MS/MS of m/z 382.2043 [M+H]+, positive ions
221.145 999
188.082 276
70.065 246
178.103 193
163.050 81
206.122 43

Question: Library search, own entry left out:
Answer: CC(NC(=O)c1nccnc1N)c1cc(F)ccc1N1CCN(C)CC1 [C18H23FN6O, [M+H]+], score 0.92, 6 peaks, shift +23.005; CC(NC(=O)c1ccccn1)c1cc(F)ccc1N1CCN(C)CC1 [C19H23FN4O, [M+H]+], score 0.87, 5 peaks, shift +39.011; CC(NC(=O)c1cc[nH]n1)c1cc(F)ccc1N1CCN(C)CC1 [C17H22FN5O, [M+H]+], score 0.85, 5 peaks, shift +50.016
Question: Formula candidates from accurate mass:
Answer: C12H27N7O7 (-0.5 ppm), C21H24FN5O (+1.4 ppm), C21H32FNS2 (+2.6 ppm), C19H29FN3O2P (-2.9 ppm), C20H29ClFN3O (-3.4 ppm); 26 CHNOPSFCl formulas within 5 ppm
Question: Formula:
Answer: C21H24FN5O
Question: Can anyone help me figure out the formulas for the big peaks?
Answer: 221.145 C13H18FN2+, 188.082 C10H10N3O+, 70.065 C4H8N+
Question: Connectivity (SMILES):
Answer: CC(NC(=O)c1cn2ccccc2n1)c1cc(F)ccc1N1CCN(C)CC1
Question: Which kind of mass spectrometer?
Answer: Orbitrap ID-X
Question: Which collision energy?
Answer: 30% (normalized)
